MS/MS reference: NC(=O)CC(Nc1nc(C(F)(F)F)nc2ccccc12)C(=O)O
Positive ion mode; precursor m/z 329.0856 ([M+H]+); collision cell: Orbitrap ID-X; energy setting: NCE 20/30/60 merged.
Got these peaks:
abundant (30-100%) at m/z 214.0587	240.0742	270.0484	312.0591	329.0855.
less abundant (5-30%) at m/z 199.0477	266.0534	283.0801.
